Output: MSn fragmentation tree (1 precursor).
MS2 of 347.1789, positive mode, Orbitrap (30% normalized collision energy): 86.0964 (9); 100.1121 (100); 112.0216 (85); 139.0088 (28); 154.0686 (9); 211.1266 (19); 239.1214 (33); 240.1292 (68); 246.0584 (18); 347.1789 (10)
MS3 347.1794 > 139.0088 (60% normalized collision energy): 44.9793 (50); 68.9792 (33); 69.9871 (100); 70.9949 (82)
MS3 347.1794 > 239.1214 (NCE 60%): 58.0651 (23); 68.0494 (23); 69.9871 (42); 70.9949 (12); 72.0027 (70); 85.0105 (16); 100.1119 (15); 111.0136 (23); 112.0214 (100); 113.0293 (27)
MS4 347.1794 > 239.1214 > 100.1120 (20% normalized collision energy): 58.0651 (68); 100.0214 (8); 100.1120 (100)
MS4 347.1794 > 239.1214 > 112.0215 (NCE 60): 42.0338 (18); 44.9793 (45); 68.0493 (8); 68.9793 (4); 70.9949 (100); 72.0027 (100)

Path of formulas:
C19H27N2O2S+ -(C13H22NO)-> C6H5NOS+
C19H27N2O2S+ -(C7H8O)-> C12H19N2OS+ -(C6H5NOS)-> C6H14N+
C19H27N2O2S+ -(C7H8O)-> C12H19N2OS+ -(C7H13NO)-> C5H6NS+
adduct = [M+H]+
formula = C19H26N2O2S
smiles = CCCN(CCC)C(=O)c1sc(COc2ccc(C)cc2)nc1C
name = 4-methyl-2-[(4-methylphenoxy)methyl]-N,N-dipropyl-1,3-thiazole-5-carboxamide
